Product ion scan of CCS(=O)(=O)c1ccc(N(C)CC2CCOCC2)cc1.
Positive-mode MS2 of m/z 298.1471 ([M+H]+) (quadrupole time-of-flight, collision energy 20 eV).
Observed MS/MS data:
```text
pico 81.0705 intens. 5
pico 99.0808 intens. 100
pico 200.0753 intens. 13
pico 212.0742 intens. 4
pico 298.1479 intens. 62
```
